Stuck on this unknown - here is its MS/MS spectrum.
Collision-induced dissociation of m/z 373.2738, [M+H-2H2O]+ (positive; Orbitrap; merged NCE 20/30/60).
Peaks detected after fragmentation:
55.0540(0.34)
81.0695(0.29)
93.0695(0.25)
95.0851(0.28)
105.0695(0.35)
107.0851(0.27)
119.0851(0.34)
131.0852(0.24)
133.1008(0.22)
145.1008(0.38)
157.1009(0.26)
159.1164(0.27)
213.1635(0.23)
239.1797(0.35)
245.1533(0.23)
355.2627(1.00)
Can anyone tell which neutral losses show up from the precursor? H2O (water) to 355.2627. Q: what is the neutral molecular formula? C24H40O5. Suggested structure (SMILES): CC(CCC(=O)O)C1CCC2C3C(O)CC4CC(O)CCC4(C)C3CC(O)C12C.
